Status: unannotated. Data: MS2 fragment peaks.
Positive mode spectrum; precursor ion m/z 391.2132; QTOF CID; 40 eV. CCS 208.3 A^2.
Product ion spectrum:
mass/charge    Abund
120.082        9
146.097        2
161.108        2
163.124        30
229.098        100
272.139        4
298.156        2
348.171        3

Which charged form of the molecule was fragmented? [M+H]+. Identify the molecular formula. C23H26N4O2. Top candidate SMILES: CC(C)c1cccc(-n2cc(O)c(C(=O)N3CCN(c4ccccc4)CC3)n2)c1. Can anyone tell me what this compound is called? 3-(4-phenylpiperazine-1-carbonyl)-1-[3-(propan-2-yl)phenyl]-1H-pyrazol-4-ol.
